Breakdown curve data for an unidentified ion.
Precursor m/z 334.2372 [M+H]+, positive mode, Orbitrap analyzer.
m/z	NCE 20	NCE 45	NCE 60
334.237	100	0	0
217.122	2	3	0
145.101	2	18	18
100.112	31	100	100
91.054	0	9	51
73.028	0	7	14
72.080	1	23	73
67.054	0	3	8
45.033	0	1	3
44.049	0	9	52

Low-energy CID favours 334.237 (C20H32NO3+), whereas high-energy CID favours 100.112 (C6H14N+).
{"fragments": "145.101 C11H13+; 100.112 C6H14N+; 91.054 C7H7+; 73.028 C3H5O2+; 72.080 C4H10N+; 44.049 C2H6N+", "formula": "C20H31NO3", "class": "Benzenoids > Benzene and substituted derivatives", "smiles": "CCN(CC)CCOCCOC(=O)C1(c2ccccc2)CCCC1", "name": "carbetapentane"}
